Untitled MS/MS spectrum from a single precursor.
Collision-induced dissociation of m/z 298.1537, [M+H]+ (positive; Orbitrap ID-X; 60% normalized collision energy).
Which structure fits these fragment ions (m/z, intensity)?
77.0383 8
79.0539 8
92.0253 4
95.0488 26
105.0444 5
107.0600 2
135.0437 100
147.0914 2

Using [M+H]+, the arithmetic 298.1537 - 1.0073 gives 297.1464 Da for M.
5 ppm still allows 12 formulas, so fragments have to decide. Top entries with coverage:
C10H16FN9O +0.8 ppm, 36%
C17H19N3O2 -4.4 ppm, 100%
C8H21FN7O2P -4.8 ppm, 26%
Fragment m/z 135.0437 (C8H7O2+) is derivable from C17H19N3O2 only; C10H16FN9O lacks the atoms for it.
Scoring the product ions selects C17H19N3O2 (mass error -4.4 ppm, RDBE 10).
Identify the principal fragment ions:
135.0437 C8H7O2+, loss of C9H13N3; methylenedioxybenzyl or methoxybenzoyl
105.0444 C6H5N2+, loss of C11H15NO2
95.0488 C6H7O+, loss of C11H13N3O
79.0539 C6H7+, loss of C11H13N3O2
77.0383 C6H5+, loss of C11H15N3O2; phenyl
Fragment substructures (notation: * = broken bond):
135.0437 *C(=O)c1ccccc1OC
95.0488 *Oc1ccccc1*
79.0539 *c1ccccc1*
77.0383 *c1ccccc1*
Thus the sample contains 2-methoxy-N-[1-(pyridin-2-yl)pyrrolidin-3-yl]benzamide (C17H19N3O2), drawn as c1cccnc1N1CCC(NC(=O)c2ccccc2OC)C1.
